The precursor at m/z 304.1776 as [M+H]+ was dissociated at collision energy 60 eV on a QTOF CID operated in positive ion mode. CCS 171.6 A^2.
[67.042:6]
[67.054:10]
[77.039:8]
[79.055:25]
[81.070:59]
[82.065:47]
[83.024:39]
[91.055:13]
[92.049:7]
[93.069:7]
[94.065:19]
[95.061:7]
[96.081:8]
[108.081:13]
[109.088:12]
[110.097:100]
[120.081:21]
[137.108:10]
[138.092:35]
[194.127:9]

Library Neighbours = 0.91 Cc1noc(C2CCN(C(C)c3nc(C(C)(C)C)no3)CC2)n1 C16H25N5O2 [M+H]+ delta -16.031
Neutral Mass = 303.1695
Candidate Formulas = C15H21N5O2 (+2.6 ppm), C15H29NOS2 (+4.2 ppm), C9H23F2N5O4 (-4.9 ppm), C10H21F4N5O (+6.9 ppm); 14 CHNOPSFCl formulas within 10 ppm
Formula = C15H21N5O2
Smiles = C1CC1c1noc(C(C)N2CCC(c3nc(C)no3)CC2)n1
